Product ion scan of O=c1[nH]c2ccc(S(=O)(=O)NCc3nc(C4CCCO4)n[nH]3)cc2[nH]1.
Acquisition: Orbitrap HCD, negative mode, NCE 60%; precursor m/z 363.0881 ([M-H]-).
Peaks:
41.9981	85
77.9651	132
79.9807	110
120.0566	87
121.0405	33
131.0251	92
133.0405	79
147.0435	48
148.0515	328
212.0137	999
